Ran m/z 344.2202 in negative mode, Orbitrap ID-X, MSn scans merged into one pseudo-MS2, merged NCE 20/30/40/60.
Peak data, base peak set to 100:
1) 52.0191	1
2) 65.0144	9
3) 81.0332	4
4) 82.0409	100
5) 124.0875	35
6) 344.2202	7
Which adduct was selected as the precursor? [M-H]-. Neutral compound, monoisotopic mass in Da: 345.2277. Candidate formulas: C17H27N7O (-0.7 ppm), C14H28FN7O2 (-4.0 ppm), C16H31F4NO2 (-4.7 ppm); 8 CHNOPSFCl formulas within 5 ppm. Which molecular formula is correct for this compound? C17H27N7O. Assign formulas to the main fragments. 124.0875 C6H10N3-, 82.0409 C3H4N3-, 65.0144 C3HN2-. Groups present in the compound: urea, piperidine, pyrazole. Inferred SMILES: CCCn1nccc1NC(=O)NC1CCCN(c2cc(C)nn2C)C1.
